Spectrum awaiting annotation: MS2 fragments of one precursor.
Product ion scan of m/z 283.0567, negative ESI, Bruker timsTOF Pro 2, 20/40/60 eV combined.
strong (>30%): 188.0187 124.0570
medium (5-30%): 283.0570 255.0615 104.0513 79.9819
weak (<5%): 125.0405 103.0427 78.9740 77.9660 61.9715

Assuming [M-H]-, subtracting the adduct gives 283.0567 + 1.0073 = 284.0640 Da for the neutral.
Accurate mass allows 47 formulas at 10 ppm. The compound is C12H13FN2O3S (+3.1 ppm, 7 rings plus double bonds).
Explaining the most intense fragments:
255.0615 C11H12FN2O2S-, loss of carbon monoxide (CO)
188.0187 C7H7FNO2S-, loss of C5H5NO
79.9819 H2NO2S-, loss of C12H10FNO
Taken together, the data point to Cc1cc(F)cc(S(=O)(=O)NCCc2cnoc2)c1 (C12H13FN2O3S).
